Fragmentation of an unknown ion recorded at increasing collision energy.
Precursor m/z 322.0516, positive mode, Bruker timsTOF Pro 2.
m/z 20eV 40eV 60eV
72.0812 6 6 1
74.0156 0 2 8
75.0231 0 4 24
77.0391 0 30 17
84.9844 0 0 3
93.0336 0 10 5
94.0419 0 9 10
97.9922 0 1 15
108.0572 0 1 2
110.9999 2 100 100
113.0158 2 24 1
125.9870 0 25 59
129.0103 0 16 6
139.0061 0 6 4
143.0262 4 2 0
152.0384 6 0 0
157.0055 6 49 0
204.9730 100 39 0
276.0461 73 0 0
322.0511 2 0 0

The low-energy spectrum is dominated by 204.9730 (C7H6ClO3S+), the high-energy spectrum by 110.9999 (C6H4Cl+).
ADDUCT	[M+H]+
FORMULA	C12H16ClNO5S
SMILES	CCCN(CC(=O)O)S(=O)(=O)c1ccc(Cl)cc1OC
